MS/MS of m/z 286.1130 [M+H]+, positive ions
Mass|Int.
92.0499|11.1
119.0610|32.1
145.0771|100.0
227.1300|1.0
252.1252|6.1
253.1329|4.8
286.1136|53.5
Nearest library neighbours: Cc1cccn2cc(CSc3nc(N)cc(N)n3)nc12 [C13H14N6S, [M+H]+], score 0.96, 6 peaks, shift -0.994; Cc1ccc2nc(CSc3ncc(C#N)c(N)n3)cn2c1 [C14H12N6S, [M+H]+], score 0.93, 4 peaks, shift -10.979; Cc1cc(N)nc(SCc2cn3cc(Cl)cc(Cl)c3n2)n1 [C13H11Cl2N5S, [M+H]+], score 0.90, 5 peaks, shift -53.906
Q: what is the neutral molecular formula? C14H15N5S
Which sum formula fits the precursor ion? C14H16N5S+
Give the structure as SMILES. Cc1cc(N)nc(SCc2cn3cccc(C)c3n2)n1
Which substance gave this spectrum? 6-methyl-2-[({8-methylimidazo[1,2-a]pyridin-2-yl}methyl)sulfanyl]pyrimidin-4-amine
Instrument: Bruker timsTOF Pro 2
Energy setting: stepped 20/40/60 eV
Collision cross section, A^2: 163.0
